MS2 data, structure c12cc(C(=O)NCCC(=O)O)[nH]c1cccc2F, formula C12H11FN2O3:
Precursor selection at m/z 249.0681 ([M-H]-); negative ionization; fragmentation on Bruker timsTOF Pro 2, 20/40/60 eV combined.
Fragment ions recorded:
{177.047, 100} {134.042, 34} {114.035, 4} {205.079, 3}
CCS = 161.5
